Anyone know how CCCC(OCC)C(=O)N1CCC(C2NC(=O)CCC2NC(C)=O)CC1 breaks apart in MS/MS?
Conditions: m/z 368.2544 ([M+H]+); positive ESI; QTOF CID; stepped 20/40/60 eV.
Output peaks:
[368.2553:100.0] <C19H34N3O4+>
[240.1717:65.4] <C12H22N3O2+>
[322.2131:19.3] <C17H28N3O3+>
[101.0965:13.9] <C6H13O+>
[181.1344:13.2] <C10H17N2O+>
[294.2175:7.2] <C16H28N3O2+>
Collision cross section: 192.9
